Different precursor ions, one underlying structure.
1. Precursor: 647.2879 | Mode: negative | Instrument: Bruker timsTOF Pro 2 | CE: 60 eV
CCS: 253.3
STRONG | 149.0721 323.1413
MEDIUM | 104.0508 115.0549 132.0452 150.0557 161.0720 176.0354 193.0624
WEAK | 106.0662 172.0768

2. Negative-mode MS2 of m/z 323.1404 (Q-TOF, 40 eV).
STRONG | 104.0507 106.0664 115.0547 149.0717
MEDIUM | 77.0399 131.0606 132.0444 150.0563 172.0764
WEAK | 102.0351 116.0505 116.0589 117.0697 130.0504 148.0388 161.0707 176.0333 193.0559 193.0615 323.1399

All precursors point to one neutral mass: 324.1476 from 647.2879 as [2M-H]-; 324.1477 from 323.1404 as [M-H]-.
1. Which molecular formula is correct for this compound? C19H20N2O3
2. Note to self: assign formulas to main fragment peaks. from the [M-H]- precursor, 149.0717 C8H9N2O-, 115.0547 C9H7-, 106.0664 C7H8N-, 104.0507 C7H6N-, 77.0399 C6H5-
3. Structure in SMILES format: O=C(NCc1cccc(C(=O)O)c1)NCC1CCc2ccccc21
